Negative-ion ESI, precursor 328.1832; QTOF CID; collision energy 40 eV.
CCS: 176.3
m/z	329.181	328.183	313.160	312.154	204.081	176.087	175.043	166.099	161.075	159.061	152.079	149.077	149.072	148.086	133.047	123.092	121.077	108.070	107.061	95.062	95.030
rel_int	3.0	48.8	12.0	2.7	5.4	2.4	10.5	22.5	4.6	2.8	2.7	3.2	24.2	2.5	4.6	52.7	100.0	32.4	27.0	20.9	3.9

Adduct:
[M-H]-
Which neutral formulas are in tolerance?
C19H24FN3O (+0.4 ppm), C17H29FNO2P (-4.6 ppm), C11H23N9O3 (-5.8 ppm), C19H27N3S (-6.4 ppm), C13H29ClFN3O3 (+7.1 ppm); 24 CHNOPSFCl formulas within 10 ppm
Provide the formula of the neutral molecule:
C19H24FN3O
Precursor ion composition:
C19H23FN3O-
Which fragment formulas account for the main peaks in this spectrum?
123.092 C7H11N2-; 121.077 C7H9N2-; 108.070 C6H8N2-
Tentative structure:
Cc1n[nH]c(C)c1C(C)C(=O)NCC1(Cc2ccc(F)cc2)CC1
Compound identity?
2-(3,5-dimethyl-1H-pyrazol-4-yl)-N-({1-[(4-fluorophenyl)methyl]cyclopropyl}methyl)propanamide
